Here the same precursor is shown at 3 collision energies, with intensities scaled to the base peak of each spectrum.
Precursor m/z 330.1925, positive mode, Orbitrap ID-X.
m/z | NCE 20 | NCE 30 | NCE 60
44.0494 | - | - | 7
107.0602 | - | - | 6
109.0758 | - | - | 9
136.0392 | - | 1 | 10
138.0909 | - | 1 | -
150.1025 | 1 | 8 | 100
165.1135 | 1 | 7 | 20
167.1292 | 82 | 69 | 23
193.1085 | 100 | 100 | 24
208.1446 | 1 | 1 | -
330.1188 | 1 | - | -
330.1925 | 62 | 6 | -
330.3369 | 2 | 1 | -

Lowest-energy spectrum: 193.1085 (C9H13N4O+) on top. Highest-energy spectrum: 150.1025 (C8H12N3+) on top.
ADDUCT: [M+H]+
FORMULA: C17H23N5O2
SMILES: O(CC)c1ccccc1NC(=O)NCc1cc(C)nc(N(C)C)n1
